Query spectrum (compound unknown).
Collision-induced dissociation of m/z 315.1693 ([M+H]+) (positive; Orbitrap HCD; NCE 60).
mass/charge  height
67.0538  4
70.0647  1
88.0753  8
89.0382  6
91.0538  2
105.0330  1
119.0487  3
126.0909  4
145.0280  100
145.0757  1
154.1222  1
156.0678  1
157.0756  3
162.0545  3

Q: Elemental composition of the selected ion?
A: C18H23N2O3+
Q: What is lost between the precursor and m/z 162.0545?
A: C9H15NO
Q: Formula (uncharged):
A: C18H22N2O3
Q: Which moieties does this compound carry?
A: amide; tertiary amine; benzene ring; morpholine; furan
Q: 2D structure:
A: O=C(NCC1(N2CCOCC2)CCC1)c1cc2ccccc2o1
